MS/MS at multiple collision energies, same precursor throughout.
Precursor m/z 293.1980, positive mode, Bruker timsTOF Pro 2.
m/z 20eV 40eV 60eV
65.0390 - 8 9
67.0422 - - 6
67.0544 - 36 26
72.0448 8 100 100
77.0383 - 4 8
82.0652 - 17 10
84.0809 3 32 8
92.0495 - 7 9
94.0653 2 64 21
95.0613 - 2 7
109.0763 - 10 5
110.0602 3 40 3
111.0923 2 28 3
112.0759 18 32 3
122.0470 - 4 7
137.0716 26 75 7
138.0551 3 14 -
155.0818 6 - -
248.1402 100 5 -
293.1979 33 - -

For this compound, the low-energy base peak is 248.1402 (C13H18N3O2+) and the high-energy base peak is 72.0448 (C3H6NO+).
{"adduct": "[M+H]+", "formula": "C15H24N4O2", "smiles": "CN(C)C(=O)N1CCC(c2nc(C3CC3(C)C)no2)CC1"}
